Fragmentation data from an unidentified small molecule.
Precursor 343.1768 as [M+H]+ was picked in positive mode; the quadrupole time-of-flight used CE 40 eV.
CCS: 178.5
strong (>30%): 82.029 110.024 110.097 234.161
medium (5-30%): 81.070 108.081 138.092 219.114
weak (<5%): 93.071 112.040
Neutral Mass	342.1692
Precursor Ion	C18H23N4O3+
Fragments	234.161 C13H20N3O+, 219.114 C12H15N2O2+, 138.092 C8H12NO+, 110.097 C7H12N+, 110.024 C5H4NO2+, 108.081 C7H10N+, 82.029 C4H4NO+, 81.070 C6H9+
Formula	C18H22N4O3
Rdbe	10
Groups	amide; pyrrolidine
Smiles	Cc1nocc1C(=O)N1CC2CCCC2(c2nc(CC3CC3)no2)C1
